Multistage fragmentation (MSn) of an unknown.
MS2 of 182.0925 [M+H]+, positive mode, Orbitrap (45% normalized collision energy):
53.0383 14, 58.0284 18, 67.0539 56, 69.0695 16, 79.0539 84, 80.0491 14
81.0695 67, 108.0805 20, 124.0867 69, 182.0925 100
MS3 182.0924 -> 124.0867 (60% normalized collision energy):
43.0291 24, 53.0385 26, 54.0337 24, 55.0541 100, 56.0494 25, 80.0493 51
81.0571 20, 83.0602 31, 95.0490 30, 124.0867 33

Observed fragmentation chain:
C8H12N3O2+ -(C2H2O2)-> C6H10N3+
1. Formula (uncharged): C8H11N3O2
2. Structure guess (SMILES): O=C(O)Cn1nnc2c1CCCC2
